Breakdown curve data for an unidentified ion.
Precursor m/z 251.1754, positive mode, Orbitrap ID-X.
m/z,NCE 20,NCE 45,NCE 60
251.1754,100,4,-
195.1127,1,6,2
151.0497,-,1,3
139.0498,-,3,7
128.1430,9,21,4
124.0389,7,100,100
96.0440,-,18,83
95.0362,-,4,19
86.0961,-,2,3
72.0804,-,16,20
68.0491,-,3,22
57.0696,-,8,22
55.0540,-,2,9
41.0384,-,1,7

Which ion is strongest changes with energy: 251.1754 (C14H23N2O2+) at the low end, 124.0389 (C6H6NO2+) at the high end.
adduct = [M+H]+
formula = C14H22N2O2
smiles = CC(C)CN(CC(C)C)C(=O)c1cncc(O)c1
